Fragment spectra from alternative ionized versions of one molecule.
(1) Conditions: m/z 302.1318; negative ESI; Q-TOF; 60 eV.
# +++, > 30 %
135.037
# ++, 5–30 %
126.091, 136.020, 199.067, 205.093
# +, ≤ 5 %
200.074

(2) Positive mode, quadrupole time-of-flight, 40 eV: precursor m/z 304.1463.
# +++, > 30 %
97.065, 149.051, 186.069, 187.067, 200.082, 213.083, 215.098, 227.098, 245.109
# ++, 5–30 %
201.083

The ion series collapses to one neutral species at 303.1391 from 302.1318 as [M-H]-; 303.1390 from 304.1463 as [M+H]+.
Q: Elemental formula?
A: C16H18FN3O2
Q: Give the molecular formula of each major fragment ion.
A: from the [M-H]- precursor, 205.093 C12H12FNO-; 199.067 C12H8FN2-; 135.037 C7H4FN2-; 126.091 C7H12NO-
Q: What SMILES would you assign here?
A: CNC(=O)C12CCOCC1CN(c1ccc(F)cc1C#N)C2
